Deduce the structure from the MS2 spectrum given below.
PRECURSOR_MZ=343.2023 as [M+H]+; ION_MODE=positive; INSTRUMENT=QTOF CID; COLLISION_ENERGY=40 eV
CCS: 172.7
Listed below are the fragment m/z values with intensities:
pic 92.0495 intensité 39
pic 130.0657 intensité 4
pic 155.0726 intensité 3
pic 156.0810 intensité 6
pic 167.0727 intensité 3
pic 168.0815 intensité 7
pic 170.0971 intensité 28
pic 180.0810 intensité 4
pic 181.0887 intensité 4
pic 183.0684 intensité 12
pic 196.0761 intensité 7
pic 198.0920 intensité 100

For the [M+H]+ case the neutral comes to 343.2023 - 1.0073 = 342.1950 Da.
40 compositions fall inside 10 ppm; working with C20H26N2O3 (+2.0 ppm; RDBE 9).
Assign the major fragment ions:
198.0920 C13H12NO+, loss of C7H15NO2
196.0761 C13H10NO+, loss of C7H17NO2
183.0684 C12H9NO+, loss of C8H18NO2
180.0810 C13H10N+, loss of C7H17NO3
170.0971 C12H12N+, loss of C8H15NO3
168.0815 C12H10N+, loss of C8H17NO3
156.0810 C11H10N+, loss of C9H17NO3
130.0657 C9H8N+, loss of C11H19NO3
92.0495 C6H6N+, loss of C14H21NO3
Putative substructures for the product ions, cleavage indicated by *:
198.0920 *Cc1ccccc1OCc1ccccn1
196.0761 *Cc1ccccc1OCc1ccccn1
183.0684 *c1ccccc1OCc1ccccn1
92.0495 *Cc1ccccn1
Structure: COCC1CC(OC)CN1Cc1ccccc1OCc1ccccn1 (C20H26N2O3).
